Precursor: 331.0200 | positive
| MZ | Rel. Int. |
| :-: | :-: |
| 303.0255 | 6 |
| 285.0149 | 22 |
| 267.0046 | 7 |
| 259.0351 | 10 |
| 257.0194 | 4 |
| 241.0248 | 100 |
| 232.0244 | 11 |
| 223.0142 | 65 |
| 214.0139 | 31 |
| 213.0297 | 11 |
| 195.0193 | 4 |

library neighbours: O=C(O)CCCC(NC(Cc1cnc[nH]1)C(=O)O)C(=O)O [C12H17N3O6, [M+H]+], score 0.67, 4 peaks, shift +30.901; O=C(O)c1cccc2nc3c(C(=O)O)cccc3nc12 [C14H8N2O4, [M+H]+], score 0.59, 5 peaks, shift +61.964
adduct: [M+H]+
candidate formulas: C14H6N2O8 (+0.9 ppm), C15H5ClF2N4O (+2.2 ppm), C11H13ClF2O5S (-4.0 ppm), C12H11O9P (-4.1 ppm); 62 CHNOPSFCl formulas within 5 ppm
formula: C14H6N2O8
fragments: 285.0149 C13H5N2O6+; 241.0248 C12H5N2O4+; 223.0142 C12H3N2O3+; 214.0139 C11H4NO4+; 213.0297 C11H5N2O3+
class: Organoheterocyclic compounds > Quinolines and derivatives > Pyrroloquinolines
name: pyrroloquinoline quinone
smiles: O=C(O)c1cc(C(=O)O)c2c(n1)C(=O)C(=O)c1cc(C(=O)O)[nH]c1-2
reported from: Theonella swinhoei
instrument: Orbitrap ID-X
collision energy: NCE 45
